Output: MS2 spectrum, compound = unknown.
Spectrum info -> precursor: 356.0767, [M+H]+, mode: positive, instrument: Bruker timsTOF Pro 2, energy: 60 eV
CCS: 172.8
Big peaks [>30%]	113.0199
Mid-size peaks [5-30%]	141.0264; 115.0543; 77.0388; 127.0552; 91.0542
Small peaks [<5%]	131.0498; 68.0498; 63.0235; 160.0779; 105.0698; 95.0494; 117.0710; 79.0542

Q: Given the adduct [M+H]+, what is the neutral mass? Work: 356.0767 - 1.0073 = 355.0694 Da.
Accurate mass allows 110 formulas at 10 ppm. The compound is C16H15F2NO4S (+1.2 ppm, 9 rings plus double bonds).
Working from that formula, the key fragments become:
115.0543 C9H7+, loss of C7H9F2NO4S
113.0199 C6H3F2+, loss of C10H13NO4S
105.0698 C8H9+, loss of C8H7F2NO4S
91.0542 C7H7+, loss of C9H9F2NO4S
77.0388 C6H5+, loss of C10H11F2NO4S; phenyl
68.0498 C4H6N+, loss of C12H10F2O4S
63.0235 C5H3+, loss of C11H13F2NO4S
Product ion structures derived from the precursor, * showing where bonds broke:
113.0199 *c1ccc(F)c(F)c1
77.0388 *c1ccccc1
Note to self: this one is O=S(=O)(c1ccc(F)c(F)c1)N1CC(O)C(Oc2ccccc2)C1, C16H15F2NO4S.
